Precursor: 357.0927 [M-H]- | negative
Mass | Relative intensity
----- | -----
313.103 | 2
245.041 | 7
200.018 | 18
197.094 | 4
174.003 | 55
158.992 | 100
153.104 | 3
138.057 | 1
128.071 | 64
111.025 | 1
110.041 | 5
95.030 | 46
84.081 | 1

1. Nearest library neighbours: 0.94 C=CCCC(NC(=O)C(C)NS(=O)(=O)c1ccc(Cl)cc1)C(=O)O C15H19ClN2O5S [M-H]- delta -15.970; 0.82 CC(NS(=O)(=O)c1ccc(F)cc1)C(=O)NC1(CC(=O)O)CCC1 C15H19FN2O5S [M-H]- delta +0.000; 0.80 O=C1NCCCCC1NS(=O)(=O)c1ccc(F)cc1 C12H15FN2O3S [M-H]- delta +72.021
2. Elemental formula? C15H19FN2O5S
3. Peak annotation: 174.003 C6H5FNO2S-; 158.992 C6H4FO2S-; 128.071 C6H10NO2-
4. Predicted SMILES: CC(NS(=O)(=O)c1ccc(F)cc1)C(=O)NC1(C(=O)O)CCCC1
5. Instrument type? Bruker timsTOF Pro 2
6. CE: 40 eV
7. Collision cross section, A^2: 188.3
